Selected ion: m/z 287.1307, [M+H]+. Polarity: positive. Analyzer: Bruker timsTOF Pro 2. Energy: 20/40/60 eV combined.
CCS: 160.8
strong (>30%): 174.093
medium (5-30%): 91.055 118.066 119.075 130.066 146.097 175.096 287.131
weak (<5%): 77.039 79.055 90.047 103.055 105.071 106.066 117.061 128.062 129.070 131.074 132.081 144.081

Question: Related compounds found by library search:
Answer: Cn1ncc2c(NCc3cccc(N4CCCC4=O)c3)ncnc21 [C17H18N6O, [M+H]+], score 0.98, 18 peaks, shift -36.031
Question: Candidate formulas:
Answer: C15H15FN4O (+1.5 ppm), C7H22N6O2S2 (-4.0 ppm), C13H20FN2O2P (-4.3 ppm), C9H20ClFN4O3 (+9.2 ppm); 30 CHNOPSFCl formulas within 10 ppm
Question: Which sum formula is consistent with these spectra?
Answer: C15H15FN4O
Question: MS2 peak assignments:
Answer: 174.093 C11H12NO+, 91.055 C7H7+
Question: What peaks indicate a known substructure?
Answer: 91.055 = benzyl/tropylium
Question: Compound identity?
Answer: 1-(3-{[(6-fluoropyrimidin-4-yl)amino]methyl}phenyl)pyrrolidin-2-one
Question: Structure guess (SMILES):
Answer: c1(NCc2cccc(N3CCCC3=O)c2)cc(F)ncn1
